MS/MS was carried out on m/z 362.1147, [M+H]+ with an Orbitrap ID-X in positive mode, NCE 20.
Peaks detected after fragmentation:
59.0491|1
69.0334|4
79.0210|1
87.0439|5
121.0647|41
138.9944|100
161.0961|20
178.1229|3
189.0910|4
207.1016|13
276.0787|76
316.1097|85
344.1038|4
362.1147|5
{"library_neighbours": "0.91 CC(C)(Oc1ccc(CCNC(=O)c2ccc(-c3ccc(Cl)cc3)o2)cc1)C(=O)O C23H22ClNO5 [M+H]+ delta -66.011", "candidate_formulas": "C19H20ClNO4 (-1.8 ppm), C20H15N3O4 (+3.2 ppm), C17H19ClF3NO2 (+4.9 ppm); 51 CHNOPSFCl formulas within 5 ppm", "formula": "C19H20ClNO4", "precursor_ion": "C19H21ClNO4+", "fragments": "316.1097 C18H19ClNO2+, 276.0787 C15H15ClNO2+, 161.0961 C11H13O+, 138.9944 C7H4ClO+, 121.0647 C8H9O+", "smiles": "CC(C)(Oc1ccc(CCNC(=O)c2ccc(Cl)cc2)cc1)C(=O)O", "name": "bezafibrate"}
